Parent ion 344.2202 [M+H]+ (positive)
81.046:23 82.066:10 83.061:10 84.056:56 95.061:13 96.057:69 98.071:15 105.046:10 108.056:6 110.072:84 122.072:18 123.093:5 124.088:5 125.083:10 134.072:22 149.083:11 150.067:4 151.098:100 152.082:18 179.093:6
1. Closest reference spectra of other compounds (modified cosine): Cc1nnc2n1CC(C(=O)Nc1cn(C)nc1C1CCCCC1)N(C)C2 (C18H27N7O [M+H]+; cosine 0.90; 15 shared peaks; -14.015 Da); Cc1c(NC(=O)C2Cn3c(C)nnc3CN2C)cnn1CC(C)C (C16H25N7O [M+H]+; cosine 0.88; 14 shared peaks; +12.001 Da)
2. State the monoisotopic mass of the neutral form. 343.2121
3. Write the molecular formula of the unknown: C17H25N7O
4. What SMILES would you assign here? Cc1c(NC(=O)C2Cn3c(C)nnc3CN2C)cnn1C1CCCC1
5. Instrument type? Bruker timsTOF Pro 2
6. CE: 60 eV
7. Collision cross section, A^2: 189.1
